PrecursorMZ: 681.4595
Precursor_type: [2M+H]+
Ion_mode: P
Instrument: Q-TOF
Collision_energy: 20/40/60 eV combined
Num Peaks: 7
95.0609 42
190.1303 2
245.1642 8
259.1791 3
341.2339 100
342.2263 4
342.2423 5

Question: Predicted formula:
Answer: C20H28N4O
Question: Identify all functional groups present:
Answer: amide; tertiary amine; benzene ring; pyrazole
Question: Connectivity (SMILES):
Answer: Cn1cc(CN2CCCN(C(=O)CCCc3ccccc3)CC2)cn1
